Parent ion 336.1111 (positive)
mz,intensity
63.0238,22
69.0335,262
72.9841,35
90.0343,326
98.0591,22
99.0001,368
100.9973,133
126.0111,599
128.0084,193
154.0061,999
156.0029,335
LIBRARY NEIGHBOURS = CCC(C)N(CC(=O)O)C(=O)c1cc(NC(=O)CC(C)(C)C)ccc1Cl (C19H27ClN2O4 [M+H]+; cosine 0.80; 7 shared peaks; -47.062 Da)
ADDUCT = [M+H]+
CANDIDATE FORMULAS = C16H18ClN3O3 (+0.5 ppm), C14H17N5O3S (-4.1 ppm), C9H23ClN3O6P (+7.5 ppm); 73 CHNOPSFCl formulas within 10 ppm
FORMULA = C16H18ClN3O3
SMILES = O=C(CNC(=O)C1CC1)Nc1ccc(C(=O)NC2CC2)c(Cl)c1
INSTRUMENT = Bruker timsTOF Pro 2
COLLISION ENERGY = 60 eV
CCS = 184.1
